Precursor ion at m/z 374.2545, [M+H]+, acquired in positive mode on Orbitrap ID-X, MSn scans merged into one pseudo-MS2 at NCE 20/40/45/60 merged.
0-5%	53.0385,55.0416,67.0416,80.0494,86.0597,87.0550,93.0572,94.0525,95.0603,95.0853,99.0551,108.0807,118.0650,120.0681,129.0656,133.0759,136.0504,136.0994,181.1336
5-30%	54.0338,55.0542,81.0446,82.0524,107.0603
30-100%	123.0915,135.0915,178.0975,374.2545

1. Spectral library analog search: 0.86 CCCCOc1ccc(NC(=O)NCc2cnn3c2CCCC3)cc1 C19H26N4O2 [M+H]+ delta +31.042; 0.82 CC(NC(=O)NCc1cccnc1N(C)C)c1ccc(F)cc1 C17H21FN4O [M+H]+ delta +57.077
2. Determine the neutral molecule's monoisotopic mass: 373.2478
3. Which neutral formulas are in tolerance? C20H39NOS2 (-0.2 ppm), C15H32ClN9 (+0.8 ppm), C20H31N5O2 (-1.5 ppm), C15H31F4N5O (+2.0 ppm), C15H34F3N5S (-4.0 ppm); 10 CHNOPSFCl formulas within 5 ppm
4. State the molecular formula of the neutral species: C20H31N5O2
5. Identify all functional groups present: amide; urea; piperazine; imidazole
6. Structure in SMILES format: C1CN(C(=O)NCc2cnc3n2CCCC3)CC2(CCCCC2)N1C(C)=O
7. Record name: 1-acetyl-N-({5H,6H,7H,8H-imidazo[1,2-a]pyridin-3-yl}methyl)-1,4-diazaspiro[5.5]undecane-4-carboxamide
